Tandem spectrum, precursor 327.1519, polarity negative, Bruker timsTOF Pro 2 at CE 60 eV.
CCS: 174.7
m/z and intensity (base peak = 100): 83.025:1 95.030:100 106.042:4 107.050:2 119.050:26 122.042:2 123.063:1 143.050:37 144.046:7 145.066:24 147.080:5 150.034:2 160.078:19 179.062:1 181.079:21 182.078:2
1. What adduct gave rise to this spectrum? [M-H]-
2. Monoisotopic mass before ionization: 328.1587
3. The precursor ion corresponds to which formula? C19H20FN2O2-
4. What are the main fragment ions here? 181.079 C9H10FN2O-, 147.080 C10H11O-, 145.066 C10H9O-, 144.046 C9H6NO-, 143.050 C10H7O-, 119.050 C8H7O-, 106.042 C7H6O-, 95.030 C6H4F-
5. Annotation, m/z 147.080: C10H11O-
6. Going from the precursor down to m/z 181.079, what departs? C10H10O
7. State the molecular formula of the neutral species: C19H21FN2O2
8. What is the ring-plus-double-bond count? 10
9. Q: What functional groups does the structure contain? amide, phenol, secondary amine, benzene ring, aryl fluoride
10. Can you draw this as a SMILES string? O=C(CNC1CCCc2c(O)cccc21)NCc1ccc(F)cc1
